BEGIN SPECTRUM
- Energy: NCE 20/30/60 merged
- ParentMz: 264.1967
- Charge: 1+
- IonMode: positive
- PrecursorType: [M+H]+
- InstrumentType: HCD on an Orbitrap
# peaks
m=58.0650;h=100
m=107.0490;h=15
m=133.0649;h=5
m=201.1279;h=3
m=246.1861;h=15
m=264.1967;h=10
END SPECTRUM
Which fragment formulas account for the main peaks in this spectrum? 246.1861 C16H24NO+, 201.1279 C14H17O+, 133.0649 C9H9O+, 107.0490 C7H7O+, 58.0650 C3H8N+. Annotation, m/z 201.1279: C14H17O+. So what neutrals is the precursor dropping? H2O (water) to 246.1861. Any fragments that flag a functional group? 58.0650 = dimethyliminium. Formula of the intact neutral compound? C16H25NO2. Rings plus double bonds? 5. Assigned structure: CN(C)CC(c1ccc(O)cc1)C1(O)CCCCC1. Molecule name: Desvenlafaxine.
